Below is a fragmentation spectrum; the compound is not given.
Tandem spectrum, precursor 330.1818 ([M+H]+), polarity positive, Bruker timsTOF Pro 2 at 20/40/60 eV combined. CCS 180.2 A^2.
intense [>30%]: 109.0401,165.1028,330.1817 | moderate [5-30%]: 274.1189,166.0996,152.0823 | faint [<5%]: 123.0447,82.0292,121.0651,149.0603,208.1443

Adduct [M+H]+ -> M = 330.1818 - 1.0073 = 329.1745 Da
Neutral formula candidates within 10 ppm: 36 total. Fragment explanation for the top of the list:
C11H23N9OS -0.3 ppm, 100%
C18H23N3O3 +1.8 ppm, 100%
C13H24ClN7O +4.4 ppm, 100%
Parsimony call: C18H23N3O3 (+1.8 ppm, RDBE 9) beats C11H23N9OS, which covers the fragments equally but needs more heteroatom kinds.
Subformula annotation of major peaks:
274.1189 C14H16N3O3+, loss of C4H8
166.0996 C8H12N3O+, loss of C10H12O2
165.1028 C9H13N2O+, loss of C9H11NO2
152.0823 C7H10N3O+, loss of C11H14O2
123.0447 C7H7O2+, loss of C11H17N3O
109.0401 C5H5N2O+, loss of C13H19NO2
Suggested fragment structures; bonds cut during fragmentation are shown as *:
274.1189 *n1ncc(C(=O)N2CCOc3cc(O)ccc3C2)c1C
165.1028 *C(=O)c1cnn(C(C)CC)c1C
109.0401 *C(=O)c1cnn(*)c1C
The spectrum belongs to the C18H23N3O3 compound CCC(C)n1ncc(C(=O)N2CCOc3cc(O)ccc3C2)c1C.
